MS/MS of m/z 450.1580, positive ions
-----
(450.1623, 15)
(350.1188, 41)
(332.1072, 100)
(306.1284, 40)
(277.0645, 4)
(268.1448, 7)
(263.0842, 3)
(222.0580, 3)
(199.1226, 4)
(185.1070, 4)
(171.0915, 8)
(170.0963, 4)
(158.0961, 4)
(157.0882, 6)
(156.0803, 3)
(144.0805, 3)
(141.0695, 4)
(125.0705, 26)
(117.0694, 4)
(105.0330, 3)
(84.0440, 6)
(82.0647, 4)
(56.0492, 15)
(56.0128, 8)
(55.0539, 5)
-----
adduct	[M+H]+
candidate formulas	C14H22F2N9O4P (+1.5 ppm), C17H28ClN5O5S (+1.7 ppm), C23H23N5O3S (-3.2 ppm), C14H25FN9O3PS (-3.4 ppm), C22H24FNO8 (+4.7 ppm); 107 CHNOPSFCl formulas within 5 ppm
formula	C23H23N5O3S
fragments	125.0705 C6H9N2O+, 56.0492 C3H6N+, 56.0128 C2H2NO+
smiles	CC1=C(c2ccccc2)S(=O)(=O)N=C1N1CCCN(C(=O)Nc2cccc(C#N)c2)CC1
name	N-(3-CYANOPHENYL)-4-(4-METHYL-1,1-DIOXIDO-5-PHENYL-3-ISOTHIAZOLYL)-1,4-DIAZEPANE-1-CARBOXAMIDE
instrument	Orbitrap ID-X
collision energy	stepped or merged NCE 20/30/60
